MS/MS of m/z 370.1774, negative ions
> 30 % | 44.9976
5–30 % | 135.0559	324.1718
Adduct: [M+HCOO]-
Formula: C19H23N3O2
Fragments: 324.1718 C19H22N3O2-; 135.0559 C7H7N2O-
Rdbe: 10
Groups: amide; benzene ring; pyrimidine
Name: N-[2-(4-cyclopropyl-6-oxo-1,6-dihydropyrimidin-1-yl)ethyl]-2-phenylbutanamide
Smiles: CCC(C(=O)NCCn1cnc(C2CC2)cc1=O)c1ccccc1
Instrument: Orbitrap ID-X
Collision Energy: NCE 20
